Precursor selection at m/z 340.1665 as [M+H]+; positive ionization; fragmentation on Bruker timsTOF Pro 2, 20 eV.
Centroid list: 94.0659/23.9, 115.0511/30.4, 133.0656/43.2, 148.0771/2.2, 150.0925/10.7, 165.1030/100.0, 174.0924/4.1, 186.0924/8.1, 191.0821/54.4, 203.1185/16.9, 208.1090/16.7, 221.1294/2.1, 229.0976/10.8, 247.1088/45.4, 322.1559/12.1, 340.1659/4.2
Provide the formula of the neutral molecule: C19H21N3O3. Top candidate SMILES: C1(NC(=O)NCCC(=O)Nc2ccccc2)c2ccccc2CC1O.
